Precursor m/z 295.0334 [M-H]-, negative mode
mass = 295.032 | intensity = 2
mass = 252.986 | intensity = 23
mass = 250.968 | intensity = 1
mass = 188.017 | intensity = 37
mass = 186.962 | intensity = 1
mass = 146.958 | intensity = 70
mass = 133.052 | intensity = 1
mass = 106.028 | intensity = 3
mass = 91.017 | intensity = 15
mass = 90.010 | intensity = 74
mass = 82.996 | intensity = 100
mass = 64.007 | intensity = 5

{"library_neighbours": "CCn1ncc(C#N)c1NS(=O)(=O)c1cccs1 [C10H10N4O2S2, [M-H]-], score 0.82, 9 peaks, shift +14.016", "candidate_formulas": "C11H12N4O2S2 (+1.7 ppm), C10H17ClN2O2S2 (-4.5 ppm), C12H13N2O3PS (+7.5 ppm); 71 CHNOPSFCl formulas within 10 ppm", "formula": "C11H12N4O2S2", "rdbe": "8", "smiles": "CC(C)n1cc(C#N)c(NS(=O)(=O)c2cccs2)n1", "instrument": "Bruker timsTOF Pro 2", "collision_energy": "40 eV", "ccs": "165.6"}
